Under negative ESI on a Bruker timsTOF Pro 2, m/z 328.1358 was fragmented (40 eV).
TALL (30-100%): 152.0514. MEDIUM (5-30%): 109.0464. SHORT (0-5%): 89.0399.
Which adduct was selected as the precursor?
[M-H]-
Computed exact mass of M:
329.1427
Ion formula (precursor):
C19H19FNO3-
Give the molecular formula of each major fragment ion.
152.0514 C8H7FNO-; 109.0464 C7H6F-; 89.0399 C7H5-
Composition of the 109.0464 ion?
C7H6F-
For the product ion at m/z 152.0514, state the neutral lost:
C11H12O2
Give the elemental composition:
C19H20FNO3
Which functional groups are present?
carboxylic acid, amide, benzene ring, aryl fluoride
Report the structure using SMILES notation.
CCC(CNC(=O)c1cccc(F)c1C)(C(=O)O)c1ccccc1
